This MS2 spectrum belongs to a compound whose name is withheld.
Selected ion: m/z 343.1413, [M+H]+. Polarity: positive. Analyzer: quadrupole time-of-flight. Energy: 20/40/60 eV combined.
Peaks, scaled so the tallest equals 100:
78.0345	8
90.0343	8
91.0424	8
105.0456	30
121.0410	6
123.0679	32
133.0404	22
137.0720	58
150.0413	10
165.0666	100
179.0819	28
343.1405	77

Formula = C17H18N4O4
Name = 3-(3,4-dimethoxyphenyl)-N-[(2-methoxypyridin-4-yl)methyl]-1,2,4-oxadiazol-5-amine
Smiles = COc1cc(CNc2nc(-c3ccc(OC)c(OC)c3)no2)ccn1
